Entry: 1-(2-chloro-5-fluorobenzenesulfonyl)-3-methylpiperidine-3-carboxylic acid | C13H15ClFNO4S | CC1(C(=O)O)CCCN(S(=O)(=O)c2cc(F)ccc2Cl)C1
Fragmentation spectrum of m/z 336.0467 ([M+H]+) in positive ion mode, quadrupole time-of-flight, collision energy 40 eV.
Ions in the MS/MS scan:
mz,intensity
81.058,4
82.065,16
96.081,42
108.984,4
128.991,100
144.985,6
156.997,49
176.958,18
192.953,69
194.968,16
221.979,8
290.043,23
CCS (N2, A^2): 163.1
